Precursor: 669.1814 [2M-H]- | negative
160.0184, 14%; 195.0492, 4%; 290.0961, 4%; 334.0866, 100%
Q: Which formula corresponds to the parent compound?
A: C15H17N3O4S
Q: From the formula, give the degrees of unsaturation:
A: 9
Q: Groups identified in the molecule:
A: carboxylic acid; sulfonamide; benzene ring; pyrazole
Q: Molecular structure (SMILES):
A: Cn1cc(NS(=O)(=O)c2cc(C(=O)O)cc3c2CCCC3)cn1
Q: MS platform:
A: Bruker timsTOF Pro 2
Q: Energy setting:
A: 40 eV
Q: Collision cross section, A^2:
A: 240.2
